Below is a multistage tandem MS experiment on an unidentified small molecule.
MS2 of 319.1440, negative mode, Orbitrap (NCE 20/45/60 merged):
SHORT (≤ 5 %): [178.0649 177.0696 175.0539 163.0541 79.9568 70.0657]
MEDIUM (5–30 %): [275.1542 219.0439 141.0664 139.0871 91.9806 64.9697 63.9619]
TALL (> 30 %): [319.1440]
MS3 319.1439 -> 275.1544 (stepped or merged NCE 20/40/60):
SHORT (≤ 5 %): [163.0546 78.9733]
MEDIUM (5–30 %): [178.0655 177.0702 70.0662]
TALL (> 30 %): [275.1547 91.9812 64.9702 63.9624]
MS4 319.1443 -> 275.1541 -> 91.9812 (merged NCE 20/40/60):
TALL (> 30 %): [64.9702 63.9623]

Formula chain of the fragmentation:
C12H23N4O4S- -(CO2)-> C11H23N4O2S- -(C10H21N3)-> CH2NO2S-
- Ionization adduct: [M-H]-
- what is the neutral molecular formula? C12H24N4O4S
- Best-matching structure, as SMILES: CC(C(=O)O)N1CCN(S(=O)(=O)N2CCN(C)CC2)CC1
